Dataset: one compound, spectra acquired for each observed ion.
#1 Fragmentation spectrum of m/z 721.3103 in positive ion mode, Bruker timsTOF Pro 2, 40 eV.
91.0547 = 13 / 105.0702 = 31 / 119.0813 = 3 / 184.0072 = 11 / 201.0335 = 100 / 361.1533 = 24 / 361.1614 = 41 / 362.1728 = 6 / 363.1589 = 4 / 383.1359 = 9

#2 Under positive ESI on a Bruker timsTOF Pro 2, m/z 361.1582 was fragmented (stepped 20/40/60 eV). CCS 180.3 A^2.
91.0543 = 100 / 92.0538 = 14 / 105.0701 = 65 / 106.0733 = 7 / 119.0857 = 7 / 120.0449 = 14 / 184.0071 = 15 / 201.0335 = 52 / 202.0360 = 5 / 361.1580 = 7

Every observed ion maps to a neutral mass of 360.1515 from 721.3103 as [2M+H]+, 360.1509 from 361.1582 as [M+H]+.
FORMULA: C19H24N2O3S
FRAGMENTS: from the [2M+H]+ precursor, 184.0072 C7H6NO3S+, 105.0702 C8H9+, 91.0547 C7H7+
SMILES: CC(C)C(CNS(=O)(=O)c1cccc(C(N)=O)c1)Cc1ccccc1
